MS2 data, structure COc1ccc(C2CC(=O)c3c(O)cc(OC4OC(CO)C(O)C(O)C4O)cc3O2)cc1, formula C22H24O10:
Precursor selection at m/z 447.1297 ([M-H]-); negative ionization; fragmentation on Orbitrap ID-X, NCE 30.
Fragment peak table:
285.0758 999 C16H13O5-
309.0758 70 C18H13O5-
327.0869 66 C18H15O6-
299.0912 27 C17H15O5-
